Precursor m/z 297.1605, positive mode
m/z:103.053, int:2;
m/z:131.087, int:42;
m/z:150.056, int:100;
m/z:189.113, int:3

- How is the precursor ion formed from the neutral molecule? [M+H]+
- Candidate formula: C18H20N2O2
- Peak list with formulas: 150.056 C8H8NO2+, 131.087 C10H11+
- Which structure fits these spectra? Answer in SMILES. Cc1cccn(CC(=O)NC2CCCc3ccccc32)c1=O
- Instrument: Bruker timsTOF Pro 2
- Energy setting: 20 eV
- Collision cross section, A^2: 240.7
